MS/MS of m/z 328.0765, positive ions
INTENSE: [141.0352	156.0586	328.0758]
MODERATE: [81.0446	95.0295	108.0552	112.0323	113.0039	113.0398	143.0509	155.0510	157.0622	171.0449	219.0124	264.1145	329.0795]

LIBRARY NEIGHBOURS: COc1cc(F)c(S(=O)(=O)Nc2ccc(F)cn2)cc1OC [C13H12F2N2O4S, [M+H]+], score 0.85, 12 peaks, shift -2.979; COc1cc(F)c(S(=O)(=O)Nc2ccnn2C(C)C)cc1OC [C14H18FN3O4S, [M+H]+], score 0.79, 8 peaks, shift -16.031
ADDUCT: [M+H]+
NEUTRAL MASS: 327.0689
FORMULA: C13H14FN3O4S
FRAGMENTS: 219.0124 C8H8FO4S+; 155.0510 C8H8FO2+; 143.0509 C7H8FO2+; 141.0352 C7H6FO2+; 113.0398 C6H6FO+; 108.0552 C5H6N3+; 95.0295 C6H4F+; 81.0446 C4H5N2+
GROUPS: methoxy, sulfonamide, benzene ring, aryl fluoride
SMILES: COc1cc(F)c(S(=O)(=O)N(C)c2cnccn2)cc1OC
INSTRUMENT: Bruker timsTOF Pro 2
COLLISION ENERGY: 20/40/60 eV combined
CCS: 168.2
